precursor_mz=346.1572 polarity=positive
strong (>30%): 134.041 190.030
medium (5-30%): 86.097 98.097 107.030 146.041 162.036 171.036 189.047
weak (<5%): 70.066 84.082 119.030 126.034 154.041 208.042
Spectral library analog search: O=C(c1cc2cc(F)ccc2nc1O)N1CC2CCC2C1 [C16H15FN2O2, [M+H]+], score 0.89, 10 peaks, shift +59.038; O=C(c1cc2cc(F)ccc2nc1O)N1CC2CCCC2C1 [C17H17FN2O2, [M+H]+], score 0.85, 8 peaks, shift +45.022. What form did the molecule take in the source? [M+H]+. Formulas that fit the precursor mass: C12H26Cl2FN5O (+0.2 ppm), C17H25ClFNO3 (-2.2 ppm), C18H20FN3O3 (+3.1 ppm), C13H21ClFN7O (+5.5 ppm); 58 CHNOPSFCl formulas within 10 ppm. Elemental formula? C18H20FN3O3. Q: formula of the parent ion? C18H21FN3O3+. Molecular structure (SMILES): O=C1CCN(C(=O)c2cc3cc(F)ccc3nc2O)CCCCCN1. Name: 5-(6-fluoro-2-hydroxyquinoline-3-carbonyl)-1,5-diazecan-2-one. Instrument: Bruker timsTOF Pro 2. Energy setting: 60 eV. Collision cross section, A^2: 176.5.
